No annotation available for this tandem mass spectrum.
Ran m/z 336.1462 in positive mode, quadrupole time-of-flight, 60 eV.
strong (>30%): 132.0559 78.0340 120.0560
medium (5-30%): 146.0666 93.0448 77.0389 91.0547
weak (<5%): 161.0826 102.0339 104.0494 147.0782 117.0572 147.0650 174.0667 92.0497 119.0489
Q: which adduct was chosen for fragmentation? [M+H]+
Which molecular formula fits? C18H17N5O2
Report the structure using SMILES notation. CN(Cc1nnc2ccccn12)C(=O)C(C)Oc1ccccc1C#N
